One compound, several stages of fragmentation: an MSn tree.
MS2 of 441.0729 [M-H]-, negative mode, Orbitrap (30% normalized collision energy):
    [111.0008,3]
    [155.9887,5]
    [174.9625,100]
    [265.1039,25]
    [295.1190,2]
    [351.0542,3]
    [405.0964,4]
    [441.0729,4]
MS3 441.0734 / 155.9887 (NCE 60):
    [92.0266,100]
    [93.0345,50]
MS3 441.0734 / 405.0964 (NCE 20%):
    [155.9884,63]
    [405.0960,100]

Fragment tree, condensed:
C21H20ClF2O4S-, minus ClH gives C21H19F2O4S-
Based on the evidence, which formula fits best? C21H21ClF2O4S
Proposed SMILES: O=C(O)CCC1CCC(c2cc(F)ccc2F)(S(=O)(=O)c2ccc(Cl)cc2)CC1
